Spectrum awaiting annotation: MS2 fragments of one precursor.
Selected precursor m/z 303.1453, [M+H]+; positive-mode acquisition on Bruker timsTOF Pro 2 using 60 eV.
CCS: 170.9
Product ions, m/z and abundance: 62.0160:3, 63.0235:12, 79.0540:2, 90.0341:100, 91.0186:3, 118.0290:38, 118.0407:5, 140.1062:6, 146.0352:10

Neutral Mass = 302.1379
Precursor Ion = C15H19N4O3+
Fragments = 146.0352 C7H4N3O+, 140.1062 C8H14NO+, 118.0407 C6H4N3+, 118.0290 C7H4NO+, 91.0186 C6H3O+, 90.0341 C6H4N+, 63.0235 C5H3+
Formula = C15H18N4O3
Rdbe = 9
Groups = carboxylic acid; amide; benzene ring; piperidine
Smiles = O=C(O)CCC1CCCCN1C(=O)c1ccc2[nH]nnc2c1
